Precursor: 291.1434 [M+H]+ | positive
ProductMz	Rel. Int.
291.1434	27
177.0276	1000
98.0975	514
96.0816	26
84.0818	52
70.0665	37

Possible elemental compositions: C12H17F3N4O (+2.3 ppm), C8H19N8O2P (-2.5 ppm), C14H18N4O3 (-6.1 ppm); 20 CHNOPSFCl formulas within 10 ppm
Molecular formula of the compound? C12H17F3N4O
Formula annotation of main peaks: 177.0276 C6H4F3N2O+; 98.0975 C6H12N+; 84.0818 C5H10N+; 70.0665 C4H8N+
Structure, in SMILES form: CN1CCCC1CNC(=O)c1cn(C)nc1C(F)(F)F
Instrument: Bruker timsTOF Pro 2
Which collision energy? 40 eV
CCS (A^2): 161.4
